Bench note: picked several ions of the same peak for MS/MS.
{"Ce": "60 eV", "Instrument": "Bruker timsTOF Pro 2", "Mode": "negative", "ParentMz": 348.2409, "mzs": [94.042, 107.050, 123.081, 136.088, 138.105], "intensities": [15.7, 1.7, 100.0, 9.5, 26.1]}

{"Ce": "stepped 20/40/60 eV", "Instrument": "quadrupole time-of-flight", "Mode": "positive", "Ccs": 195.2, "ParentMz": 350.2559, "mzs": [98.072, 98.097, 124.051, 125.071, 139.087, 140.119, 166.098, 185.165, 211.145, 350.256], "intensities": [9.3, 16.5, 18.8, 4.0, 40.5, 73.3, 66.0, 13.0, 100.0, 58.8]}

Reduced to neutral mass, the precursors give 349.2482 from 348.2409 as [M-H]-; 349.2486 from 350.2559 as [M+H]+.
FORMULA	C18H31N5O2
FRAGMENTS	from the [M-H]- precursor, 138.105 C7H12N3-, 136.088 C7H10N3-, 123.081 C8H11O-, 94.042 C4H4N3-
SMILES	CCCc1cc(NC(=O)NC2CCN(CC3CCOC3)CC2)n(C)n1
